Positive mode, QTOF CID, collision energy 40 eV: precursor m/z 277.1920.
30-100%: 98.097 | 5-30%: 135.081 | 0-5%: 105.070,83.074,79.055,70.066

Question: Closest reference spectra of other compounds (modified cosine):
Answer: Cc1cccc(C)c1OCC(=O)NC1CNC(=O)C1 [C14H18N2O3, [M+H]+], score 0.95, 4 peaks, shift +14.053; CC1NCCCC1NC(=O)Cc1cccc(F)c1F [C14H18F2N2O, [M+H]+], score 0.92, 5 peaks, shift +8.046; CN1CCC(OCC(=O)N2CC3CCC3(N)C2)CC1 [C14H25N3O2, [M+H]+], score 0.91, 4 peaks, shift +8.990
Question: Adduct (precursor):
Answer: [M+H]+
Question: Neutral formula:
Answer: C16H24N2O2
Question: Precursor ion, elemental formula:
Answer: C16H25N2O2+
Question: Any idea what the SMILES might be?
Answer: CCN(CC(=O)NCCc1cccc(OC)c1)C1CC1
